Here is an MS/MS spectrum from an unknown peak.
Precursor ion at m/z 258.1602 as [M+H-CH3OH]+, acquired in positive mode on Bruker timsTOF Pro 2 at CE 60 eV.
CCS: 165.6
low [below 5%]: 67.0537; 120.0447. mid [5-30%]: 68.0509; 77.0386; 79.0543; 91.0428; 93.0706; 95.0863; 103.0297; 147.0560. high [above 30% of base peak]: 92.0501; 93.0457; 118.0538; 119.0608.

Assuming [M+H-CH3OH]+, what neutral mass results? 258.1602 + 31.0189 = 289.1791 Da.
How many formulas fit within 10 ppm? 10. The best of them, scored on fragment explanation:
C16H23N3O2 +0.4 ppm, 97%
C13H24FN3O3 -3.6 ppm, 59%
C14H28NO3P -5.3 ppm, 33%
C9H20FN9O +5.7 ppm, 89%
C15H28ClNO2 -5.9 ppm, 10%
C9H20FN9O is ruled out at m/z 147.0560, a fragment that C16H23N3O2 explains as C8H7N2O+.
Of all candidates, C16H23N3O2 explains the product ions best (+0.4 ppm, RDBE 7).
Observed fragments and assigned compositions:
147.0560 C8H7N2O+, loss of C7H13N
119.0608 C7H7N2+, loss of C8H13NO
118.0538 C7H6N2+, loss of C8H14NO
95.0863 C7H11+, loss of C8H9N3O
93.0457 C5H5N2+, loss of C10H15NO
92.0501 C6H6N+, loss of C9H14N2O
91.0428 C6H5N+, loss of C9H15N2O
Q: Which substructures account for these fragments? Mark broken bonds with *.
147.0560 *C(=O)c1cnc(C2CC2)nc1
119.0608 *c1cnc(C2CC2)nc1
118.0538 *c1cnc(C2CC2)nc1
95.0863 *CC1(*)CCCCC1
Confirmed: COC1(CNC(=O)c2cnc(C3CC3)nc2)CCCCC1 (C16H23N3O2).
